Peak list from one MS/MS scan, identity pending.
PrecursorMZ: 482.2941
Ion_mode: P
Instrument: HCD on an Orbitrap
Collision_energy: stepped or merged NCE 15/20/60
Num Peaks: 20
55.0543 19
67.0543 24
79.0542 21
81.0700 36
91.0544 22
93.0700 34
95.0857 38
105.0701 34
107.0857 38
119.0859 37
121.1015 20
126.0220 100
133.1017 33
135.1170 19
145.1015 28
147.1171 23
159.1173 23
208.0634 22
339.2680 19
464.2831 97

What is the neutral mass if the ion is [M+H-H2O]+? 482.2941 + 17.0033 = 499.2974 Da.
Elemental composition C26H45NO6S (+1.3 ppm, RDBE 5), picked from 52 formulas within 5 ppm.
Fragment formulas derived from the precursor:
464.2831 C26H42NO4S+, loss of water (H2O)
133.1017 C10H13+, loss of C16H31NO5S
126.0220 C2H8NO3S+, loss of C24H36O2
119.0859 C9H11+, loss of C17H33NO5S
107.0857 C8H11+, loss of C18H33NO5S
105.0701 C8H9+, loss of C18H35NO5S
95.0857 C7H11+, loss of C19H33NO5S
93.0700 C7H9+, loss of C19H35NO5S
81.0700 C6H9+, loss of C20H35NO5S
Observed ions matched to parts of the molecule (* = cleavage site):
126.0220 *NCCS(=O)(=O)O
Pretty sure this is CC(CCC(=O)NCCS(=O)(=O)O)C1CCC2C3C(O)CC4CC(O)CCC4(C)C3CCC12C - formula checks out as C26H45NO6S.
Closely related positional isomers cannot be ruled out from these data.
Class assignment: Bile acids, alcohols and derivatives
Reported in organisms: Homo sapiens
